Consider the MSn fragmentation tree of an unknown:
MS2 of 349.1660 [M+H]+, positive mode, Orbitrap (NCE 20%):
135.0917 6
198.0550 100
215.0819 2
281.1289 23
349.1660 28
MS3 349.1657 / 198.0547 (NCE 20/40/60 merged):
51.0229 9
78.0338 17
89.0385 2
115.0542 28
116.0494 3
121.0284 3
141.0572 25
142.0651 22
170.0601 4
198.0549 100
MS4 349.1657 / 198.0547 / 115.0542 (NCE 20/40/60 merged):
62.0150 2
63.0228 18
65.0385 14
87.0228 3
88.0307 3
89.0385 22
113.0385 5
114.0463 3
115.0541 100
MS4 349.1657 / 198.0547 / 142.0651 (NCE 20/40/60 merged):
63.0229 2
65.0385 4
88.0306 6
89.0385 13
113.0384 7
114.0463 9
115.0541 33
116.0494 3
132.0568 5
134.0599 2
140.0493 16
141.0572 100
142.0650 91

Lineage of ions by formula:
C20H21N4O2+, minus C8H13N3 gives C12H8NO2+, minus C2O2 gives C10H8N+
FORMULA	C20H20N4O2
SMILES	O=C(NC1CC(Cn2cccn2)C1)c1ccc(Oc2cccnc2)cc1
